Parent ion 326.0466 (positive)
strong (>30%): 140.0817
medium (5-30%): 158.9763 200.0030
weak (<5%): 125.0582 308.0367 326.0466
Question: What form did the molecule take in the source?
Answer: [M+H]+
Question: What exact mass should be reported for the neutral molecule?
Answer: 325.0385
Question: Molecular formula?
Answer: C14H13Cl2N3O2
Question: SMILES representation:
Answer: COc1cnc(N(C)C(=O)Cc2c(Cl)cccc2Cl)nc1
Question: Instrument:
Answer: Orbitrap ID-X
Question: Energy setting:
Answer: 30% (normalized)
